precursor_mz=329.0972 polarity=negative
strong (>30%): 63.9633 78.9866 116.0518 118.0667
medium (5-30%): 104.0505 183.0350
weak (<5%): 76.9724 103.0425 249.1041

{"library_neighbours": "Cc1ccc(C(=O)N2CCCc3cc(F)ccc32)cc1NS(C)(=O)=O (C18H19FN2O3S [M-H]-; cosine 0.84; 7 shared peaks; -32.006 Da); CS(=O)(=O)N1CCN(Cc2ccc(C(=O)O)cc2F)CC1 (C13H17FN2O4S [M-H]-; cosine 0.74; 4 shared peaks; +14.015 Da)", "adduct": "[M-H]-", "candidate_formulas": "C11H17F3N2O6 (+1.8 ppm), C17H18N2O3S (+2.0 ppm), C11H23ClN2O5S (+8.7 ppm); 74 CHNOPSFCl formulas within 10 ppm", "formula": "C17H18N2O3S", "fragments": "183.0350 C8H9NO2S-; 118.0667 C8H8N-; 116.0518 C8H6N-; 104.0505 C7H6N-; 78.9866 CH3O2S-; 63.9633 O2S-", "rdbe": "10", "smiles": "Cc1ccc(C(=O)N2CCc3ccccc32)cc1NS(C)(=O)=O", "instrument": "Bruker timsTOF Pro 2", "collision_energy": "60 eV", "ccs": "181.1"}
